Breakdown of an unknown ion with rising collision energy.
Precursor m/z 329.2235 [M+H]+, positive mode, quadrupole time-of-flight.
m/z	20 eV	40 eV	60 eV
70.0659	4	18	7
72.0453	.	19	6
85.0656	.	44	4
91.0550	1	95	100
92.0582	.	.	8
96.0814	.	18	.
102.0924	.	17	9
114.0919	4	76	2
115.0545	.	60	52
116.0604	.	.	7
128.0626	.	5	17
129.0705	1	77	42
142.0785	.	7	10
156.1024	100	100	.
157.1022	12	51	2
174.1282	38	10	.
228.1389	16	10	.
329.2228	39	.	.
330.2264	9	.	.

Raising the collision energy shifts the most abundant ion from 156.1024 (C8H14NO2+) to 91.0550 (C7H7+).
1. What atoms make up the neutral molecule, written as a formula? C20H28N2O2
2. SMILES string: C1CCC(C=Cc2ccccc2)N1C(=O)CCNC(=O)C(C)(C)C
